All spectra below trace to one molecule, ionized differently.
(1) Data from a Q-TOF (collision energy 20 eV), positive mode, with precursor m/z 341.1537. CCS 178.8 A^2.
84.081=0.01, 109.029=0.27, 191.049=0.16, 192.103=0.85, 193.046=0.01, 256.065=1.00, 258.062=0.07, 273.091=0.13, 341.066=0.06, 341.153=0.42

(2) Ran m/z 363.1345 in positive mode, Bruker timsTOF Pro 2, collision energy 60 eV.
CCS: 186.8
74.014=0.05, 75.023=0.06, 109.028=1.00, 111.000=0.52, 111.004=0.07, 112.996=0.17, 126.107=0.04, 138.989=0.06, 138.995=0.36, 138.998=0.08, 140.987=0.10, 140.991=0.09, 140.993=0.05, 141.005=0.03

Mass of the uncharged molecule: 340.1464 from 341.1537 as [M+H]+; 340.1453 from 363.1345 as [M+Na]+.
What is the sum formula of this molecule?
C16H24N2O4S
Assign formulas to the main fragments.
from the [M+H]+ precursor, 273.091 C11H17N2O4S+; 256.065 C11H14NO4S+; 192.103 C11H14NO2+; 109.029 C6H5O2+
Deduced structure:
Cc1ccc(C(=O)N2CCCC(S(=O)(=O)NC3CCCC3)C2)o1
